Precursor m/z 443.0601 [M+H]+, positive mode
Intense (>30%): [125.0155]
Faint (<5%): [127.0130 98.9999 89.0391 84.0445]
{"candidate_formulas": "C11H11F5N10S2 (-0.3 ppm), C19H20Cl2N2O4S (+1.7 ppm), C12H20Cl2F3N4O4P (-5.2 ppm), C16H19ClF3N2O3PS (+7.6 ppm), C23H13F3O4S (+9.4 ppm); 373 CHNOPSFCl formulas within 10 ppm", "formula": "C19H20Cl2N2O4S", "fragments": "125.0155 C7H6Cl+", "rdbe": "10", "groups": "amide, sulfonamide, benzene ring, morpholine, aryl chloride", "smiles": "c1(S(=O)(=O)N2CCOC(C(=O)N(C)Cc3ccc(Cl)cc3)C2)ccccc1Cl", "instrument": "Bruker timsTOF Pro 2", "collision_energy": "40 eV", "ccs": "196.9"}
